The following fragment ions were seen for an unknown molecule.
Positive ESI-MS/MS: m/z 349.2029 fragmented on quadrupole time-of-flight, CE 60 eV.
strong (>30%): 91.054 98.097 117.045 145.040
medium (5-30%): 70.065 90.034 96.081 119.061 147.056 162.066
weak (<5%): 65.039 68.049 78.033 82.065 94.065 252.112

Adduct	[M+H]+
Neutral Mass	348.1950
Precursor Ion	C21H25N4O+
Fragments	145.040 C8H5N2O+, 119.061 C7H7N2+, 117.045 C7H5N2+, 98.097 C6H12N+, 91.054 C7H7+
Diagnostic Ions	91.054 = benzyl/tropylium
Formula	C21H24N4O
Rdbe	12
Groups	amide, tertiary amine, benzene ring, pyridine, piperidine, imidazole
Smiles	c1ccccc1CN(C(=O)c1ccc2nccn2c1)C1CCN(C)CC1
